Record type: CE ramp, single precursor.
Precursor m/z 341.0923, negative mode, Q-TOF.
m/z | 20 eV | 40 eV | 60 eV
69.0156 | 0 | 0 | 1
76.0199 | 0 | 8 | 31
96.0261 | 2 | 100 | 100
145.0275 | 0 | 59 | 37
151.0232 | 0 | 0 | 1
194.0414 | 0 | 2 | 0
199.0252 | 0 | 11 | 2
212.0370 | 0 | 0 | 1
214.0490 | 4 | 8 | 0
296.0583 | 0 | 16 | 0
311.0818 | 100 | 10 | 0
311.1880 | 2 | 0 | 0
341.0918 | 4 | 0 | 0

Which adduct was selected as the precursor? [M-H]-. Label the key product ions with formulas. 311.0818 C15H11F4N2O-; 296.0583 C14H8F4N2O-; 145.0275 C7H4F3-. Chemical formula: C16H14F4N2O2. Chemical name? 5-fluoro-N-{1-hydroxy-2-[3-(trifluoromethyl)phenyl]propan-2-yl}pyridine-3-carboxamide. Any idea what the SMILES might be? CC(CO)(NC(=O)c1cncc(F)c1)c1cccc(C(F)(F)F)c1.
